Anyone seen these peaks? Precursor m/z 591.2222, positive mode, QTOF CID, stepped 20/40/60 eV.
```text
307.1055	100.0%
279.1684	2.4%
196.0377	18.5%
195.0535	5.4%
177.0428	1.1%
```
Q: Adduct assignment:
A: [2M+Na]+
Q: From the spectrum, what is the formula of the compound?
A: C16H16N2O3
Q: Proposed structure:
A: O=C(NC1(C(=O)O)CCCC1)c1cccc2cccnc12
